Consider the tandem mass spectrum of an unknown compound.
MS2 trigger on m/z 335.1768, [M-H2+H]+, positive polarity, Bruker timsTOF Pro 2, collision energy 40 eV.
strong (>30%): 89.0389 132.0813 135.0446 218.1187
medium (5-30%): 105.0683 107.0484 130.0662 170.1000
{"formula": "C21H24N2O2", "smiles": "O=C(c1cccc(CO)c1)N1CCCC1CN1CCc2ccccc21"}
